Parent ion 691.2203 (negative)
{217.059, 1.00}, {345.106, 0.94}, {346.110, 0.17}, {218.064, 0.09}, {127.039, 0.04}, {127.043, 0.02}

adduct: [2M-H]-
formula: C15H17F3N2O4
precursor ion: C30H33F6N4O8-
fragments: 345.106 C15H16F3N2O4-, 217.059 C9H8F3N2O-
rdbe: 7
smiles: CC(C)(CC(=O)Nc1ccc(C(=O)NCC(F)(F)F)cc1)C(=O)O
instrument: Bruker timsTOF Pro 2
collision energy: 40 eV
ccs: 240.5
